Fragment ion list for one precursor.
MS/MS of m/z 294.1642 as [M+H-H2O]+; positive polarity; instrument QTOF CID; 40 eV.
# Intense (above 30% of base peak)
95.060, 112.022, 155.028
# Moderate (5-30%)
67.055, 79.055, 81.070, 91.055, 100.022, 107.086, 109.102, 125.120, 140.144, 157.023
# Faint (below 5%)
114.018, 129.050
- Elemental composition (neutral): C15H25N3O2S
- Resolved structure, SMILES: CN(CC1(O)CCCCCC1)C(=O)NCCc1nccs1
